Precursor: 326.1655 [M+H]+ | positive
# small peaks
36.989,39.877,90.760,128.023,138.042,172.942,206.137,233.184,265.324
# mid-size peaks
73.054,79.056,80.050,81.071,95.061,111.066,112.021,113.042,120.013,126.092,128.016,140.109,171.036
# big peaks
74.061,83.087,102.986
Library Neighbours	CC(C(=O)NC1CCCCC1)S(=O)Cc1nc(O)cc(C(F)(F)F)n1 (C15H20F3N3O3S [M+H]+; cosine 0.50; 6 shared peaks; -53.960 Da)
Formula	C14H23N5O2S
Fragments	128.016 C5H6NOS+; 126.092 C7H12NO+; 120.013 C3H6NO2S+; 102.986 C3H3O2S+; 83.087 C6H11+; 81.071 C6H9+; 80.050 C5H6N+; 74.061 C3H8NO+
Smiles	CC(C(=O)NC1CCCCC1)S(=O)Cc1nnnn1C1CC1
Instrument	Bruker timsTOF Pro 2
Collision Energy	60 eV
Ccs	251.3
